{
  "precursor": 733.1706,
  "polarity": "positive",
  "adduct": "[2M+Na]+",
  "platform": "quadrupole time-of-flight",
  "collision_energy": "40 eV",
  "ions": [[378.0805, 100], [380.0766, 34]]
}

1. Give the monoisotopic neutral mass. 355.0899
2. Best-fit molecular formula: C16H16ClF2N3O2
3. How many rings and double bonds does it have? 9
